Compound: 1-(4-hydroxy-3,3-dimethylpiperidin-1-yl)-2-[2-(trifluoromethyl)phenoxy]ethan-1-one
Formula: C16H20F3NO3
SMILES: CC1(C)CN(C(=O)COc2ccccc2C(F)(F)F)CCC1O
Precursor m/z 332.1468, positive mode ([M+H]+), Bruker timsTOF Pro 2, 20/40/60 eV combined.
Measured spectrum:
mz[84.082] = 6 C5H10N+
mz[110.097] = 6 C7H12N+
mz[112.113] = 3 C7H14N+
mz[124.113] = 3 C8H14N+
mz[127.036] = 4
mz[128.108] = 7 C7H14NO+
mz[142.124] = 11 C8H16NO+
mz[153.036] = 3
mz[170.118] = 2 C9H16NO2+
mz[272.129] = 3 C16H18NO3+
mz[294.131] = 4
mz[312.142] = 100 C16H20F2NO3+
mz[314.138] = 2 C16H19F3NO2+
mz[332.148] = 23 C16H21F3NO3+
CCS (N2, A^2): 171.6
